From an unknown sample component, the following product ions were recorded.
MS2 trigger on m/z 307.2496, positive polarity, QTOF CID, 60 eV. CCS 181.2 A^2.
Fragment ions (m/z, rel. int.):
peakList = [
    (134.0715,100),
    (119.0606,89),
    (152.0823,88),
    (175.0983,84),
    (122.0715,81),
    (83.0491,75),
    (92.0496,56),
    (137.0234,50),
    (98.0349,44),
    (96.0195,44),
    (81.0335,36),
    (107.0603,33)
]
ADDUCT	[M+H]+
NEUTRAL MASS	306.2420
PRECURSOR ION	C17H31N4O+
FRAGMENTS	152.0823 C7H10N3O+, 134.0715 C7H8N3+, 119.0606 C7H7N2+
FORMULA	C17H30N4O
RDBE	5
GROUPS	secondary amine
NAME	rac-{[4-(propan-2-yl)cyclohexyl]methyl}({[(2R,3R)-2-(1H-1,2,4-triazol-5-yl)oxolan-3-yl]methyl})amine
SMILES	C1COC(c2ncn[nH]2)C1CNCC1CCC(C(C)C)CC1
